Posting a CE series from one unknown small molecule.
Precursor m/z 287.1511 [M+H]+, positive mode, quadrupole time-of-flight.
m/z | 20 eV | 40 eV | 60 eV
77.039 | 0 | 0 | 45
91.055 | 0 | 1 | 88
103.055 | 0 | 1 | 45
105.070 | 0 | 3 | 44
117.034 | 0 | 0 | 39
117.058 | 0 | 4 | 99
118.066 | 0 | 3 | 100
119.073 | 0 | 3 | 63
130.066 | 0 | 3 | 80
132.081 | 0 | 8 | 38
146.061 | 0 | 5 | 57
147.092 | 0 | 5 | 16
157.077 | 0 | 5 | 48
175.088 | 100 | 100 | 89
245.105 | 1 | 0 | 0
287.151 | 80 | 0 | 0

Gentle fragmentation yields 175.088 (C10H11N2O+) as the main ion, while stronger fragmentation makes 118.066 (C8H8N+) the main ion.
FRAGMENTS: 175.088 C10H11N2O+, 157.077 C10H9N2+, 147.092 C9H11N2+, 146.061 C9H8NO+, 132.081 C9H10N+, 130.066 C9H8N+, 119.073 C8H9N+, 118.066 C8H8N+
FORMULA: C15H18N4O2
SMILES: CC(C)c1noc(CNc2ccc3c(c2)CCNC3=O)n1
